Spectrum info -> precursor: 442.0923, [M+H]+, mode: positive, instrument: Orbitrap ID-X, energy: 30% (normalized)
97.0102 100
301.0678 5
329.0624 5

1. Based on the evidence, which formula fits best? C18H23N3O4S3
2. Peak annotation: 329.0624 C13H17N2O4S2+; 301.0678 C12H17N2O3S2+; 97.0102 C5H5S+
3. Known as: 1-{[4-(DIMETHYLCARBAMOYL)THIOPHEN-2-YL]SULFONYL}-N-[(THIOPHEN-2-YL)METHYL]PIPERIDINE-4-CARBOXAMIDE
4. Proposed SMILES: CN(C)C(=O)c1csc(S(=O)(=O)N2CCC(C(=O)NCc3cccs3)CC2)c1
